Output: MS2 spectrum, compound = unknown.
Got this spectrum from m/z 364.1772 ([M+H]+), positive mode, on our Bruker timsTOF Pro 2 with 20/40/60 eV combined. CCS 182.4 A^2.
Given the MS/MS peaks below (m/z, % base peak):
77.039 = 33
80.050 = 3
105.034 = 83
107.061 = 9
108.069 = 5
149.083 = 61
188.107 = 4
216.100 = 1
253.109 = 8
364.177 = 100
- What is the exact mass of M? 363.1695
- Determine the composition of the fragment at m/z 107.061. C6H7N2+
- Key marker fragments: 105.034 = benzoyl; 77.039 = phenyl
- Elemental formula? C20H21N5O2
- In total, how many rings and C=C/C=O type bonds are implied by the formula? 13
- SMILES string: Cc1ccn2c(NC(=O)C3CCN(C(=O)c4ccccc4)CC3)nnc2c1
- Compound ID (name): 1-benzoyl-N-{7-methyl-[1,2,4]triazolo[4,3-a]pyridin-3-yl}piperidine-4-carboxamide
